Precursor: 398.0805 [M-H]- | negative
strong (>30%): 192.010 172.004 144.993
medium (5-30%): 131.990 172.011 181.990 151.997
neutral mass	399.0864
candidate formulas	C9H21ClF3N7OS2 (-3.0 ppm), C16H19Cl2N5O3 (+3.2 ppm), C17H16F3N3O3S (+3.3 ppm), C16H18FN3O6S (-5.7 ppm), C17H20ClFN3O3P (-9.3 ppm); 189 CHNOPSFCl formulas within 10 ppm
formula	C17H16F3N3O3S
precursor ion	C17H15F3N3O3S-
fragments	192.010 C7H5F3NS-, 172.004 C7H4F2NS-
rdbe	10
smiles	Cc1noc(C)c1CNC(=O)CC1Sc2ccc(C(F)(F)F)cc2NC1=O
instrument	Bruker timsTOF Pro 2
collision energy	60 eV
ccs	195.4
